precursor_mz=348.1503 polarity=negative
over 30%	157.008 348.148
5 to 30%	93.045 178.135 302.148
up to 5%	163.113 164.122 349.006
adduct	[M-H]-
formula	C16H23N5O2S
fragments	178.135 C10H16N3-; 157.008 C5H5N2O2S-; 93.045 C5H5N2-
smiles	CC(C)c1nc(CC2CCN(S(=O)(=O)c3cccnc3)CC2)n[nH]1
name	3-[(4-{[5-(propan-2-yl)-1H-1,2,4-triazol-3-yl]methyl}piperidin-1-yl)sulfonyl]pyridine
instrument	Bruker timsTOF Pro 2
collision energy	stepped 20/40/60 eV
ccs	203.4
